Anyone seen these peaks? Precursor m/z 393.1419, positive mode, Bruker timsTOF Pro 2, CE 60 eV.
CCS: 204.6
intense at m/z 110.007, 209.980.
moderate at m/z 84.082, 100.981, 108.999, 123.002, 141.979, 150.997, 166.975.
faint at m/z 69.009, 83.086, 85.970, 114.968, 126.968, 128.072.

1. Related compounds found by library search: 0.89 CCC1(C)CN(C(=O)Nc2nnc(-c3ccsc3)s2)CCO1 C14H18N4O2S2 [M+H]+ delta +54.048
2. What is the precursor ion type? [M+H]+
3. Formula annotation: C18H24N4O2S2
4. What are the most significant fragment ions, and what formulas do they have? 209.980 C7H4N3OS2+, 166.975 C6H3N2S2+, 84.082 C5H10N+
5. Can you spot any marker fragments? 84.082 = tetrahydropyridinium (piperidine type)
6. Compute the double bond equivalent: 9
7. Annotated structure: O=C(Nc1nnc(-c2ccsc2)s1)N1CCC(OCC2CCCC2)CC1
